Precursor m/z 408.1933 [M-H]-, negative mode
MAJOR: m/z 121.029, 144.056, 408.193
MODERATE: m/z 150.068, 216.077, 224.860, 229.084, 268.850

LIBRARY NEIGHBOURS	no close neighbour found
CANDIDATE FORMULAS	C23H27N3O4 (+1.0 ppm), C20H31ClF3NO2 (+2.5 ppm), C18H27F4N3O3 (+4.2 ppm), C13H25F6N7O (-4.6 ppm), C17H36N3O2PS2 (+4.7 ppm); 45 CHNOPSFCl formulas within 5 ppm
FORMULA	C23H27N3O4
FRAGMENTS	229.084 C12H11N3O2-, 216.077 C11H10N3O2-, 144.056 C8H6N3-
GROUPS	ester; benzene ring; pyrimidine
SMILES	CCOC(=O)c1nc(NCCc2ccc(OCC)c(OCC)c2)c2ccccc2n1
INSTRUMENT	Orbitrap ID-X
COLLISION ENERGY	stepped or merged NCE 20/45/60
